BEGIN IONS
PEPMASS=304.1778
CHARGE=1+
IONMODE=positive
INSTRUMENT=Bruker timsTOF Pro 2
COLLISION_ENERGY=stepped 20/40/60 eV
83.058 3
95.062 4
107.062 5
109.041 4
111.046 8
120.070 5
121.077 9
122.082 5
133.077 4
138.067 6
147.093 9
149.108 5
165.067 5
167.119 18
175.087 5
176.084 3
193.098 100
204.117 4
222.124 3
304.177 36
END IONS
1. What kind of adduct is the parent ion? [M+H]+
2. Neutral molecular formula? C15H21N5O2
3. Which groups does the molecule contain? amide, imidazole, pyrazole
4. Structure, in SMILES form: Cc1cc(NC(=O)C2CCCOC2c2nccn2C)nn1C
